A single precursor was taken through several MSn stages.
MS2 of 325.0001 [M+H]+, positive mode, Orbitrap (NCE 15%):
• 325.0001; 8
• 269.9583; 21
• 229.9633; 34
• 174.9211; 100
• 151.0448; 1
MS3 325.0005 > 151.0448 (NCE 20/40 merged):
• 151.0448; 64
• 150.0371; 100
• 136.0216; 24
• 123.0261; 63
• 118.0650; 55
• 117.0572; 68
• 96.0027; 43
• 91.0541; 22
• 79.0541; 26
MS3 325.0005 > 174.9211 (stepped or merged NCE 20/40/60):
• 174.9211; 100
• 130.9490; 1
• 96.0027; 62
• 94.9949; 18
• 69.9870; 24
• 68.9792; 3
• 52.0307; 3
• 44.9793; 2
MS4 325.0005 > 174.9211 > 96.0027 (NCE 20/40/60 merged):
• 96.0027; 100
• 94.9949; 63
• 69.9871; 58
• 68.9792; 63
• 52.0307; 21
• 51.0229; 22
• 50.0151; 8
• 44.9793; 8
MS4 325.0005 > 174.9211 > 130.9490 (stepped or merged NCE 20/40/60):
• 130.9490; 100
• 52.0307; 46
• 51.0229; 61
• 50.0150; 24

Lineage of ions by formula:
C13H14BrN2OS+ -(C5H5BrNO)-> C8H9NS+
C13H14BrN2OS+ -(C8H10N2O)-> C5H4BrS+ -(Br)-> C5H4S+
C13H14BrN2OS+ -(C8H10N2O)-> C5H4BrS+ -(CS)-> C4H4Br+
1. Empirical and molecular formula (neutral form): C13H13BrN2OS
2. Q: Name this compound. 4-({1-[(5-bromothiophen-2-yl)methyl]azetidin-3-yl}oxy)pyridine
3. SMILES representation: Brc1ccc(CN2CC(Oc3ccncc3)C2)s1
